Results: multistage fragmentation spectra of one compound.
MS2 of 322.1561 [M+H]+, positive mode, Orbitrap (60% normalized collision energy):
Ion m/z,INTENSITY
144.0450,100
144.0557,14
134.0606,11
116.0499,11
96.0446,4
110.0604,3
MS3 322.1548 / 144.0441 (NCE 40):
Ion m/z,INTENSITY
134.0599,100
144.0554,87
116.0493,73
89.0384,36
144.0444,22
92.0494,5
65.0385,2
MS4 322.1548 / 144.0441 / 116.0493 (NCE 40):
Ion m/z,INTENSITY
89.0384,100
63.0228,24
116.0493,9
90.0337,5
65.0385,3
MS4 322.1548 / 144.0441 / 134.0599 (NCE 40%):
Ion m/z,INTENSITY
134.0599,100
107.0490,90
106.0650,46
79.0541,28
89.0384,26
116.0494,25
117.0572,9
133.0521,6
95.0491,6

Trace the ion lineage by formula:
C19H20N3O2+, minus C10H14N2O gives C9H6NO+, minus CO gives C8H6N+
Based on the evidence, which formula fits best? C19H19N3O2. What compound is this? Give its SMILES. Cc1ccc(OC2CCN(C(=O)c3ccc4cc[nH]c4c3)C2)nc1.
